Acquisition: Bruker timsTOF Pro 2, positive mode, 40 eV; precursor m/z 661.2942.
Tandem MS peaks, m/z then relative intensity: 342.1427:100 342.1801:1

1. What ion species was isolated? [2M+Na]+
2. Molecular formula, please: C16H21N3O4
3. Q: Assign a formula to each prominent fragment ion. 342.1427 C16H21N3NaO4+
